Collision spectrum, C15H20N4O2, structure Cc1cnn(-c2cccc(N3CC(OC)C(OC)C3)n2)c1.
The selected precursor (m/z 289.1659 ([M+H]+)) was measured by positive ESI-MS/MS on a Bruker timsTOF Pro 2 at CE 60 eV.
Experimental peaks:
89.0391;43%|106.0538;29% <C6H6N2+>|116.0498;100%|131.0614;31% <C8H7N2+>|132.0679;53% <C8H8N2+>|142.0529;74% <C9H6N2+>|143.0583;58%|154.0657;27%|158.0717;20% <C9H8N3+>|181.0759;20%|182.0811;21%
